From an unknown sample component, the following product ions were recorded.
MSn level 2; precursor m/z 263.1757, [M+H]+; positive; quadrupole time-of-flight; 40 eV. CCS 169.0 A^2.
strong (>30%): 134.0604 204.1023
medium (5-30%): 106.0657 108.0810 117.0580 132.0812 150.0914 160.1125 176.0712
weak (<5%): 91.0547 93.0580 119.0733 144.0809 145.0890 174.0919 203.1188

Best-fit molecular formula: C15H22N2O2
Give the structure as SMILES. Cc1cc(NC2CCOC2)ccc1C(=O)NC(C)C
